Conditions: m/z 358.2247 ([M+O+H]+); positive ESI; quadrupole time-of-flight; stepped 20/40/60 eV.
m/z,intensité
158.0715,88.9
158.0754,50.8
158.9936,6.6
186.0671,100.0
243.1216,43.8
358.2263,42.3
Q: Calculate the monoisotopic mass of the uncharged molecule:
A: 341.2216
Q: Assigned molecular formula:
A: C19H27N5O
Q: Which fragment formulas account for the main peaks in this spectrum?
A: 186.0671 C10H8N3O+; 158.0715 C9H8N3+
Q: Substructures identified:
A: amide; tertiary amine; pyridine; piperidine; pyrazole
Q: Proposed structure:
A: C1(C)CCCN(CCCNC(=O)c2cncc(-c3cnn(C)c3)c2)C1
